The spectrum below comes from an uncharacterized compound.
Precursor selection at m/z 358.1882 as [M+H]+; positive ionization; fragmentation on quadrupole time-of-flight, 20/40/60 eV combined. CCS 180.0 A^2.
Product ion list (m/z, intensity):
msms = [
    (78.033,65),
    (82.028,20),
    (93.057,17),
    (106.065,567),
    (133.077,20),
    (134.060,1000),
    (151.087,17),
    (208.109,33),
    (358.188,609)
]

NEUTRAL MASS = 357.1801
PRECURSOR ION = C18H24N5O3+
FRAGMENTS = 134.060 C8H8NO+; 106.065 C7H8N+; 78.033 C5H4N+
FORMULA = C18H23N5O3
RDBE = 10
GROUPS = amide, aniline nitrogen, pyridine, pyrrolidine, pyrimidine
SMILES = C1C(NC(=O)CCc2ccccn2)CCN1c1cc(=O)n(C)c(=O)n1C
